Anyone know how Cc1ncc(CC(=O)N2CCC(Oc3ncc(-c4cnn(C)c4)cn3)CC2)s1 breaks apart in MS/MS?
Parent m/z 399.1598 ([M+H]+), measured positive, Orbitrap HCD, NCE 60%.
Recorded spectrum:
peak_mz = [223.0902,177.0772,169.0430,153.0480,152.0164,140.0164,112.0214,110.0599,84.0806,67.0540,56.0494,55.0541];
I = [26,74,19,18,9,100,37,10,100,15,21,13];
label = ["C11H15N2OS+","C8H9N4O+","C7H9N2OS+","C7H9N2S+","C7H6NOS+","C6H6NOS+","C5H6NS+","C6H8NO+","C5H10N+","C5H7+","C3H6N+","C4H7+"]
